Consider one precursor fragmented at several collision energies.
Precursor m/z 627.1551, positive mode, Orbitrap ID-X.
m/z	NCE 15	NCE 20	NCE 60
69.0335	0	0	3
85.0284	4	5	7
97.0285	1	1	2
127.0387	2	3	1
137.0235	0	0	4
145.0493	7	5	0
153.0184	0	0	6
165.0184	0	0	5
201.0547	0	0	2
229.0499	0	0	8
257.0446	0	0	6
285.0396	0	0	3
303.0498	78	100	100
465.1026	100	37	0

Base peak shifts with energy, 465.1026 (C21H21O12+) first, then 303.0498 (C15H11O7+) at the top of the ramp.
- Precursor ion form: [M+H]+
- What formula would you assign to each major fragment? 465.1026 C21H21O12+, 303.0498 C15H11O7+
- what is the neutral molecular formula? C27H30O17
- Name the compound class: Flavonoid glycosides
- Structural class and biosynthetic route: Shikimates and Phenylpropanoids / Flavonoids
- Compound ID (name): Quercetin 3,4'-diglucoside
- Canonical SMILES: O=c1c(OC2OC(CO)C(O)C(O)C2O)c(-c2ccc(OC3OC(CO)C(O)C(O)C3O)c(O)c2)oc2cc(O)cc(O)c12
- Taxonomic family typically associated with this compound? Amaryllidaceae
